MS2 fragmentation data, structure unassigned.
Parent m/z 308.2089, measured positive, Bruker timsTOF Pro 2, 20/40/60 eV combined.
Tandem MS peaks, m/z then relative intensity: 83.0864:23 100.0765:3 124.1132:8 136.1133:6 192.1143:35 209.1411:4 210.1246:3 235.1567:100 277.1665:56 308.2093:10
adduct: [M+H]+
formula: C15H25N5O2
smiles: C(C)(CC(=O)NC)NC(=O)c1nnn(CC2CCCC2)c1C
